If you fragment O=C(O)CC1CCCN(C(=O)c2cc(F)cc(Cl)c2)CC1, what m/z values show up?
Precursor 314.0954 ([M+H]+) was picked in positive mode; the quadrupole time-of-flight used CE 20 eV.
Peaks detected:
mz,intensity,formula
123.081,4,C8H11O+
156.986,100,C7H3ClFO+
252.059,12,C13H12ClFNO+
296.086,66,C15H16ClFNO2+
314.096,44,C15H18ClFNO3+
